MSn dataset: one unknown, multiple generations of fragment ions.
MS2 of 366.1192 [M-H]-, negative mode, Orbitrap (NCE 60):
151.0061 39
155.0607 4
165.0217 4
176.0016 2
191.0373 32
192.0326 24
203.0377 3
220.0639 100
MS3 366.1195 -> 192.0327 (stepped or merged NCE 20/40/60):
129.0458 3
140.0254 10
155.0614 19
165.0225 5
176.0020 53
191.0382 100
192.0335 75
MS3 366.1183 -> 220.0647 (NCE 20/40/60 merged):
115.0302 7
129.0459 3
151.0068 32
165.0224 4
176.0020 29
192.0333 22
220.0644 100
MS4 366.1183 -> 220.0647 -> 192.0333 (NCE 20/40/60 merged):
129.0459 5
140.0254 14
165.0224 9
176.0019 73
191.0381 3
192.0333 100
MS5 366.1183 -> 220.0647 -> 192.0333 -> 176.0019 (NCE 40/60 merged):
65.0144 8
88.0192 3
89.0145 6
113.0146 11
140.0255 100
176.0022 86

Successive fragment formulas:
C18H19ClF2N3O- -(C9H12F2O)-> C9H7ClN3-
C18H19ClF2N3O- -(C7H8F2O)-> C11H11ClN3- -(C2H4)-> C9H7ClN3- -(CH4)-> C8H3ClN3-
{"formula": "C18H20ClF2N3O", "smiles": "O=C(C1CCC(F)(F)CC1)N1CCCC1c1nc2ccc(Cl)cc2[nH]1"}
